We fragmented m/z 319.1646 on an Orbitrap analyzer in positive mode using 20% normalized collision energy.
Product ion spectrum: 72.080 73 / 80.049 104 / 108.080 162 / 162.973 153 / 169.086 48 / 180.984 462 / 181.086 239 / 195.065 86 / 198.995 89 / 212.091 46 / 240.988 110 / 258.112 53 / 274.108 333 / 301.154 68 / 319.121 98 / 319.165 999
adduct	[M+H]+
neutral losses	H2O (water) to 301.154
formula	C17H22N2O4
smiles	COc1cc(C(=O)NN=CC2CC=CCC2)cc(OC)c1OC
